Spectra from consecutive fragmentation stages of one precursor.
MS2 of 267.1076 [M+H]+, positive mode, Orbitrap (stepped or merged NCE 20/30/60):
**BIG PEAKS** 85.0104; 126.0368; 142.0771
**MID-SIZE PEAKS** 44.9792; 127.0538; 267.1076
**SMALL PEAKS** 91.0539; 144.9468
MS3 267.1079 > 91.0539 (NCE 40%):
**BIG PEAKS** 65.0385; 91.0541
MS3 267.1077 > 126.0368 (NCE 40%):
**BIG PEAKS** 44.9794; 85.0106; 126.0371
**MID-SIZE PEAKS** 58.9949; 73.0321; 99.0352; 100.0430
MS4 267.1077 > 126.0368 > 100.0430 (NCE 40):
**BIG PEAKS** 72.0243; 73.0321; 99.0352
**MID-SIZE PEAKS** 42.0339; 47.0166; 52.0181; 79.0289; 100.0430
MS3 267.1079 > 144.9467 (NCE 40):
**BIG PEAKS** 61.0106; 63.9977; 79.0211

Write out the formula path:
C12H16FN4S+ -(C6H8FN3)-> C6H8NS+
1. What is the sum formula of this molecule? C12H15FN4S
2. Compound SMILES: CCc1ncnc(NCc2sc(C)nc2C)c1F
